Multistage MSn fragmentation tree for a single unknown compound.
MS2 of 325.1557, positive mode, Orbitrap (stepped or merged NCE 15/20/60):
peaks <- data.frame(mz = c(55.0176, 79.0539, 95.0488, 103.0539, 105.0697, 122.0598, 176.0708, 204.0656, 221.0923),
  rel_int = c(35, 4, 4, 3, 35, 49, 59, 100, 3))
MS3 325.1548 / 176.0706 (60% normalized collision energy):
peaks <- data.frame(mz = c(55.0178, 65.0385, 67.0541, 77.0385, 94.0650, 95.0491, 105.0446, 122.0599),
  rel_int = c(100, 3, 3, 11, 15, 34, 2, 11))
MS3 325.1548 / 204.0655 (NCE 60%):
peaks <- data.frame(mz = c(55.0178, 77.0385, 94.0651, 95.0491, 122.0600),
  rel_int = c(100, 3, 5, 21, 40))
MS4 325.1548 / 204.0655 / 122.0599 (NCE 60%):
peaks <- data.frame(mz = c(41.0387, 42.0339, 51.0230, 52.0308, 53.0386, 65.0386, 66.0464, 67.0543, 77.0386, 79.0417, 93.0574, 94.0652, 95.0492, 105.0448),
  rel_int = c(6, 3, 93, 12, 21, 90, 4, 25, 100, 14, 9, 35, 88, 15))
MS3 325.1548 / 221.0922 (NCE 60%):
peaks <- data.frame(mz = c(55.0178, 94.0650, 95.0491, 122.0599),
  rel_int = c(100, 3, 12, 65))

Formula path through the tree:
C19H21N2O3+, minus C9H11NO gives C10H10NO2+
C19H21N2O3+, minus C8H11N gives C11H10NO3+, minus C4H2O2 gives C7H8NO+
C19H21N2O3+, minus C8H8 gives C11H13N2O3+
Q: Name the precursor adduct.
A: [M+H]+
Q: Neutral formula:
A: C19H20N2O3
Q: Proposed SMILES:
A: CC(NC(=O)CN1C(=O)CCOc2ccccc21)c1ccccc1
